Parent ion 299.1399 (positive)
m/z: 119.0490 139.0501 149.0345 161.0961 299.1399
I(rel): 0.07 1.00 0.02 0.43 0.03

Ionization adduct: [M+H]+. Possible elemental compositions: C12H21F3N2OS (-0.2 ppm), C14H19FN2O4 (-0.9 ppm), C14H25ClF2S (-2.5 ppm), C17H18N2O3 (+3.0 ppm), C8H23N6O2PS (-4.9 ppm); 14 CHNOPSFCl formulas within 5 ppm. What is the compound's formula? C17H18N2O3. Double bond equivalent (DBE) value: 10. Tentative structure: CC1(C)CC(NC(=O)c2cc[nH]c(=O)c2)c2ccccc2O1. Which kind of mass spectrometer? Orbitrap ID-X. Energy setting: NCE 30%.
